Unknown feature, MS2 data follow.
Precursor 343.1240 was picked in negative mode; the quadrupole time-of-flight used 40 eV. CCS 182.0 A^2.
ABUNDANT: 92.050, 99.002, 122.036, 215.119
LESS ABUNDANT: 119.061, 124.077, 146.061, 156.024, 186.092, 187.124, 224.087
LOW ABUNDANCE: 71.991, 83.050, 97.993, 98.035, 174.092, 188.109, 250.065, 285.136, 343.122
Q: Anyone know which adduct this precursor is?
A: [M-H]-
Q: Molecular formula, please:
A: C17H20N4O2S
Q: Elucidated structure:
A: C1(C(=O)Nc2ccccc2)CCCN(CC(=O)Nc2nccs2)C1
